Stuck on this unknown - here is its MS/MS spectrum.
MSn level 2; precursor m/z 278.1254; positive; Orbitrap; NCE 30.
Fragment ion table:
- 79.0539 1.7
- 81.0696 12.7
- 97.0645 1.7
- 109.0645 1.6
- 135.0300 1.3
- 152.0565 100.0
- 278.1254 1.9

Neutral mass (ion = [M+H]+): 278.1254 - 1.0073 = 277.1181 Da.
Filtering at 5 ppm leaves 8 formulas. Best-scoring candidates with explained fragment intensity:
C9H16FN5O4 -1.8 ppm, 15%
C12H15N5O3 +2.3 ppm, 100%
C10H20N3O4P -3.7 ppm, 15%
C12H23NO2S2 +4.0 ppm, 100%
Tied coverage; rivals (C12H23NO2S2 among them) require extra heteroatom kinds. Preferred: C12H15N5O3, +2.3 ppm, RDBE 8.
Sub-formulas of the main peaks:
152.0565 C5H6N5O+, loss of C7H10O2; protonated guanine
81.0696 C6H9+, loss of C6H7N5O3
Substructures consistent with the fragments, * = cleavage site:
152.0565 *n1cnc2c(=O)nc(N)[nH]c21
The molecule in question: Entecavir (C12H15N5O3), SMILES C=C1C(CO)C(O)CC1n1cnc2c(=O)nc(N)[nH]c21.
Class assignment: Nucleoside and nucleotide analogues
